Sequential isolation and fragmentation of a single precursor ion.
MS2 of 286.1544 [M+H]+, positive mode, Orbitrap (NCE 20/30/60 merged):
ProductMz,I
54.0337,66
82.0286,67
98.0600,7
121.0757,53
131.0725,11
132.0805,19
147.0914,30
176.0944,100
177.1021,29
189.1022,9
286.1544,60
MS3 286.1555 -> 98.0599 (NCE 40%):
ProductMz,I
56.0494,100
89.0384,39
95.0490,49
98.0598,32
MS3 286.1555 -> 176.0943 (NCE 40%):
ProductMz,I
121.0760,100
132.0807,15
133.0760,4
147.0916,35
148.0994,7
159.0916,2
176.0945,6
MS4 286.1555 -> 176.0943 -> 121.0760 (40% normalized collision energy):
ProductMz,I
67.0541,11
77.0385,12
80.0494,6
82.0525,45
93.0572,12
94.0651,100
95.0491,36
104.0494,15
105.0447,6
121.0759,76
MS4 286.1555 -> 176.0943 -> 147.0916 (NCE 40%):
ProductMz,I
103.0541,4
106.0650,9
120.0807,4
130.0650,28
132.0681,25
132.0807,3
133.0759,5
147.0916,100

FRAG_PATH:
C16H20N3O2+ -(C11H12N2O)-> C5H8NO+
C16H20N3O2+ -(C6H8NO)-> C10H12N2O+ -(C3H3O)-> C7H9N2+
C16H20N3O2+ -(C6H8NO)-> C10H12N2O+ -(CHO)-> C9H11N2+
Deduce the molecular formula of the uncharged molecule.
C16H19N3O2
What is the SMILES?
CCc1nocc1CNc1ccc2c(c1)CCCC(=O)N2
